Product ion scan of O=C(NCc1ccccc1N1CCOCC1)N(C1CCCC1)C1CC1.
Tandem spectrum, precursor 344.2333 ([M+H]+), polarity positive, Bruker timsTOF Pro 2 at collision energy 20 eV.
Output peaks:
moz: [126.1280,152.1076,164.1074,176.1075,219.1134,344.2338]
y: [0.02,0.13,0.16,0.32,1.00,0.52]
assignment: ["C8H16N+","C9H14NO+","C10H14NO+","C11H14NO+","C12H15N2O2+","C20H30N3O2+"]
